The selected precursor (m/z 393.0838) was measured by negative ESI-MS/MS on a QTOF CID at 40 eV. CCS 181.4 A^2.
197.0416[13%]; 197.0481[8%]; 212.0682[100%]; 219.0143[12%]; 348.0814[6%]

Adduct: [M+HCOO]-
Formula: C15H16ClF3N2O2
Fragments: 212.0682 C11H9F3N-
Smiles: CC(=O)NCC(=O)NCC1(c2cc(C(F)(F)F)ccc2Cl)CC1
